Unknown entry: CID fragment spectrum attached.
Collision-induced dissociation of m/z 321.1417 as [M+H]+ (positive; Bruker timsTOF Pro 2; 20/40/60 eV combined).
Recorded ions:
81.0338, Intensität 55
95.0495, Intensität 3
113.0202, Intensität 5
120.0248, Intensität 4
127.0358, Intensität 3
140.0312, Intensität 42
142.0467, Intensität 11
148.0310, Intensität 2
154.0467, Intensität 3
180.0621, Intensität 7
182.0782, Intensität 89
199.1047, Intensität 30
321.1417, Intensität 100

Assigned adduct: [M+H]+. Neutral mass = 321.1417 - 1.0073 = 320.1344 Da.
Elemental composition C17H18F2N2O2 (+2.5 ppm, RDBE 9), picked from 45 formulas within 10 ppm.
Major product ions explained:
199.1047 C10H13F2N2+, loss of C7H6O2
182.0782 C10H10F2N+, loss of C7H9NO2
180.0621 C10H8F2N+, loss of C7H11NO2
142.0467 C7H6F2N+, loss of C10H13NO2
140.0312 C7H4F2N+, loss of C10H15NO2
127.0358 C7H5F2+, loss of C10H14N2O2
120.0248 C7H3FN+, loss of C10H16FNO2
113.0202 C6H3F2+, loss of C11H16N2O2
81.0338 C5H5O+, loss of C12H14F2N2O
Cleaved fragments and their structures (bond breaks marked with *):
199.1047 *NC1CCN(c2ccc(F)cc2F)C1
182.0782 *C1CCN(c2ccc(F)cc2F)C1
180.0621 *C1CCN(c2ccc(F)cc2F)C1
113.0202 *c1ccc(F)cc1F
Identified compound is N-[1-(2,4-difluorophenyl)pyrrolidin-3-yl]-3-(furan-2-yl)propanamide; C17H18F2N2O2; O=C(CCc1ccco1)NC1CCN(c2ccc(F)cc2F)C1
